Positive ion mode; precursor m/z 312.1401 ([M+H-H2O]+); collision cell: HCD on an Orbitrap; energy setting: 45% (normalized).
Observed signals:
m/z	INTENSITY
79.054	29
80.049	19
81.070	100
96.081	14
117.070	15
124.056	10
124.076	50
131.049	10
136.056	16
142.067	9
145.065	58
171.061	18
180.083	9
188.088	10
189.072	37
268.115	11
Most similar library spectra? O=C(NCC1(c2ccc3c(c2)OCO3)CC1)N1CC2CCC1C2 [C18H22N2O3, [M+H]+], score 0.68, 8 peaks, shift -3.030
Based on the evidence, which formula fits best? C17H20BNO5
Give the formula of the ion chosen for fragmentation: C17H19BNO4+
Which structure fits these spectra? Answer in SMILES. c1(CC(NC(=O)C2CC3CCC2O3)B(O)O)coc2ccccc12
